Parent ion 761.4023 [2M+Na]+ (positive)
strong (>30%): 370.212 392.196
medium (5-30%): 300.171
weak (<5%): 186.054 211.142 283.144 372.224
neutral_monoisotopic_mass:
369.2052
So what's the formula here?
C21H27N3O3
Fragment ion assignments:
300.171 C17H22N3O2+
Inferred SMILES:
Cc1nc(C(=O)N2CCCC(CNC(=O)C(C)C)C2)c(-c2ccccc2)o1
Instrument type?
Bruker timsTOF Pro 2
Energy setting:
20/40/60 eV combined
CCS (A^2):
266.1
